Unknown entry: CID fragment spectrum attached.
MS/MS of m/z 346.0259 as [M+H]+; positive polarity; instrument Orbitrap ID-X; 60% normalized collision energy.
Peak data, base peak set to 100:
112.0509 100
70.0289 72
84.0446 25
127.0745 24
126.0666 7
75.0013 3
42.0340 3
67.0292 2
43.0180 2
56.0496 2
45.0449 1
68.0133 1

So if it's [M+H]+, the molecule itself is 346.0259 - 1.0073 = 345.0186 Da.
For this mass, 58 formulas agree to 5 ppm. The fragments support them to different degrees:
C12H12ClN3O5S 0.0 ppm, 100%
C11H12N3O6PS +0.5 ppm, 100%
C10H8FN5O6S +2.0 ppm, 100%
C8H10F3N5O3S2 +2.6 ppm, 100%
Both C12H12ClN3O5S and C11H12N3O6PS annotate the same product ions, yet the formula is C12H12ClN3O5S (0.0 ppm, RDBE 8).
Product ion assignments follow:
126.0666 C5H8N3O+, loss of C7H5ClO4S
112.0509 C4H6N3O+, loss of C8H7ClO4S
Structure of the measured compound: 2-chloro-4-[(5-methoxy-1-methyl-1H-pyrazol-3-yl)sulfamoyl]benzoic acid, C12H12ClN3O5S, COc1cc(NS(=O)(=O)c2ccc(C(=O)O)c(Cl)c2)nn1C.
